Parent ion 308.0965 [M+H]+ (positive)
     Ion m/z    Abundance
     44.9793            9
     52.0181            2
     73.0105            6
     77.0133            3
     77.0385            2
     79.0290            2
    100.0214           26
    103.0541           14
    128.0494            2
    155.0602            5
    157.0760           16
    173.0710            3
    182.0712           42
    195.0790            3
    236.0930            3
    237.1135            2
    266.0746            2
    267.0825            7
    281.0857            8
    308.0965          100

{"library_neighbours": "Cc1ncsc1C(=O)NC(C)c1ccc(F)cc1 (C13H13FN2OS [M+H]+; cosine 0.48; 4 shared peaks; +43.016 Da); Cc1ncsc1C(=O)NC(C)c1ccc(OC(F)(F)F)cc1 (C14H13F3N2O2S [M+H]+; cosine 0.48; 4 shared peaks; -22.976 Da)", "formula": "C16H13N5S", "precursor_ion": "C16H14N5S+", "fragments": "100.0214 C4H6NS+", "smiles": "Cc1csc(-c2c(N)nn3c(-c4ccccc4)ccnc23)n1", "instrument": "Orbitrap ID-X, MSn scans merged into one pseudo-MS2", "collision_energy": "merged NCE 20/40/60"}
